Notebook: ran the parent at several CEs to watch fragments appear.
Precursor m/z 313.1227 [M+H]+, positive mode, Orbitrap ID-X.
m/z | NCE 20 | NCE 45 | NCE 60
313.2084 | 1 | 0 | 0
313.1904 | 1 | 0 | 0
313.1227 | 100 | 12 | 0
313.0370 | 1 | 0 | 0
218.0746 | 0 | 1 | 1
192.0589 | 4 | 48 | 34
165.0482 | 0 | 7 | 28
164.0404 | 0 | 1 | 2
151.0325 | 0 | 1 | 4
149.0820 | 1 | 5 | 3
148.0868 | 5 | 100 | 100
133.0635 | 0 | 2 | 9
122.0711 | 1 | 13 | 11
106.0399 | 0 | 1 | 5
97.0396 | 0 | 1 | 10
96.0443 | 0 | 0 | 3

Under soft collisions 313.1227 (C15H17N6S+) leads; under hard collisions 148.0868 (C8H10N3+) leads.
Fragments: 192.0589 C9H10N3S+; 148.0868 C8H10N3+; 122.0711 C6H8N3+
Formula: C15H16N6S
Smiles: Cc1csc2c(N3CCN(c4ncccn4)CC3)ncnc12
